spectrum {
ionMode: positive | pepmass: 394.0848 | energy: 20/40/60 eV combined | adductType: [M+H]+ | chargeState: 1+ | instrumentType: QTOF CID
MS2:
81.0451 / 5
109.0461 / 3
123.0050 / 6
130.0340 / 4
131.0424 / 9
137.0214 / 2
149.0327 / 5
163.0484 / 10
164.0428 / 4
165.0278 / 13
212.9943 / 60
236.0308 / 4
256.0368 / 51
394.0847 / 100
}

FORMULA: C15H15F4N3O3S
FRAGMENTS: 212.9943 C5H4F3N2O2S+; 81.0451 C4H5N2+
SMILES: Cn1nc(C(F)(F)F)cc1S(=O)(=O)N1CCOCC1c1ccc(F)cc1
NAME: 3-(4-fluorophenyl)-4-{[1-methyl-3-(trifluoromethyl)-1H-pyrazol-5-yl]sulfonyl}morpholine
